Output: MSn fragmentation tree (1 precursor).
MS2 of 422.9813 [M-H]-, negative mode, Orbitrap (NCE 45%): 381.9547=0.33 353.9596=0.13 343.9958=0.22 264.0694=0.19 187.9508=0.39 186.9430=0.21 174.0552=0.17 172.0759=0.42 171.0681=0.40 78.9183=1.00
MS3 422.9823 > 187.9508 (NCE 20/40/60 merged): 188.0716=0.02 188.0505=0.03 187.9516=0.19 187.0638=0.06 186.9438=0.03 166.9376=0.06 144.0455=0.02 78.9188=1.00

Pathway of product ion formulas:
C17H13BrFN2O3S- -(C11H9NO3S)-> C6H4BrFN-
Identify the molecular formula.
C17H14BrFN2O3S
Give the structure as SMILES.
Cc1noc(C)c1-c1ccc(S(=O)(=O)Nc2ccc(Br)cc2F)cc1
Assigned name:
N-(4-BROMO-2-FLUOROPHENYL)-4-(3,5-DIMETHYL-1,2-OXAZOL-4-YL)BENZENE-1-SULFONAMIDE
